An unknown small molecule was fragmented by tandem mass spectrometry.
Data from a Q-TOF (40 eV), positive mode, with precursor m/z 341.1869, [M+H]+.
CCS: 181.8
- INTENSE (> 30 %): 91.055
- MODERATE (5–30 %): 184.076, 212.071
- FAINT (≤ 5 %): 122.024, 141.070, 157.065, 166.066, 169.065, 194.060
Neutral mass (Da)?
340.1787
Calculated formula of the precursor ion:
C20H25N2O3+
Which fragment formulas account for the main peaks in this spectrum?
212.071 C13H10NO2+, 184.076 C12H10NO+, 91.055 C7H7+
Calculated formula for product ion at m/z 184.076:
C12H10NO+
Interpret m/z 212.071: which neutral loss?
C7H15NO
Which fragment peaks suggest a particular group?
91.055 = benzyl/tropylium
Which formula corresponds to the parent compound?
C20H24N2O3
Unsaturation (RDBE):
10
What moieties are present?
amide; benzene ring; pyridine
Enter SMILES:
C1CCC(CN(C)C(=O)c2ccnc(OCc3ccccc3)c2)CO1
